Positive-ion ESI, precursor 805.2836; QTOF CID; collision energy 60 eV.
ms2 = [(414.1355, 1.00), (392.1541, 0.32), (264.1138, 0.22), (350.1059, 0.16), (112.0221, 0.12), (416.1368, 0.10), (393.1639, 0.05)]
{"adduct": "[2M+Na]+", "formula": "C21H21N5OS", "fragments": "414.1355 C21H21N5NaOS+; 350.1059 C18H16N5OS+; 112.0221 C5H6NS+", "groups": "amide; benzene ring; pyridine; pyrazole; thiazole", "smiles": "Cc1csc(CNC(=O)c2cc(-c3ccccc3)nc3c2cnn3C(C)C)n1"}
